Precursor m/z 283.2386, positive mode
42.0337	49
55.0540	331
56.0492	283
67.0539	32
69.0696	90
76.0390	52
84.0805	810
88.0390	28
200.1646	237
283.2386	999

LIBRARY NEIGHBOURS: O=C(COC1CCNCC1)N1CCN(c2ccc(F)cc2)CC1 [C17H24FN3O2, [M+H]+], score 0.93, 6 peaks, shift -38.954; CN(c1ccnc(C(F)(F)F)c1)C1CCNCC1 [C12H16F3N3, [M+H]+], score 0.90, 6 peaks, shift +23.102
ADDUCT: [M+H]+
FORMULA: C16H30N2O2
PRECURSOR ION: C16H31N2O2+
DIAGNOSTIC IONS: 84.0805 = tetrahydropyridinium (piperidine type)
SMILES: CC1(C)CCC(C)(C)N(C(=O)COC2CCNCC2)C1
INSTRUMENT: Orbitrap ID-X
COLLISION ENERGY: stepped or merged NCE 20/45/60
